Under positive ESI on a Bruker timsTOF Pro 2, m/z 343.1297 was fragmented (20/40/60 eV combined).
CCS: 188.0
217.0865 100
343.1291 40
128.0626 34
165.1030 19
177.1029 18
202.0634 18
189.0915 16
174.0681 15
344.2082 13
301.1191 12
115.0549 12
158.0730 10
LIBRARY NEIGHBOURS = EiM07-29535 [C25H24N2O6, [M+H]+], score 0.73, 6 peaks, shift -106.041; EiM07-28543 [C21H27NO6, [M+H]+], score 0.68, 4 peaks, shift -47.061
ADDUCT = [M+H-H2O]+
NEUTRAL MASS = 360.1321
CANDIDATE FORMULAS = C11H18ClFN10O (-2.1 ppm), C18H20N2O6 (+2.4 ppm), C21H25ClOS (+4.2 ppm), C19H18F6 (+4.8 ppm), C13H26FO8P (-5.4 ppm); 92 CHNOPSFCl formulas within 10 ppm
FORMULA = C18H20N2O6
PRECURSOR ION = C18H19N2O5+
FRAGMENTS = 217.0865 C13H13O3+, 165.1030 C9H13N2O+, 128.0626 C10H8+
SMILES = COc1cc2c(cc1OC)C(CC(=O)O)N(C(=O)c1cc(C)no1)CC2
